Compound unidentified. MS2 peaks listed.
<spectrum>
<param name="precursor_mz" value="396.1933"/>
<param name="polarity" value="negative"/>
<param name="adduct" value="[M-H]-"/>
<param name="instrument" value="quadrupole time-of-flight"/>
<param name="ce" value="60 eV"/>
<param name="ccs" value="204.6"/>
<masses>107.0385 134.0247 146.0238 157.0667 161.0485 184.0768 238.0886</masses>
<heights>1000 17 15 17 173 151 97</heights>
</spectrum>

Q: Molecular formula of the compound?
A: C22H27N3O4
Q: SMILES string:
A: CC(C(=O)Nc1ccc(Oc2ccccc2)cc1)N(C)CC(=O)N1CCOCC1
Q: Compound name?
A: 2-{methyl[2-(morpholin-4-yl)-2-oxoethyl]amino}-N-(4-phenoxyphenyl)propanamide
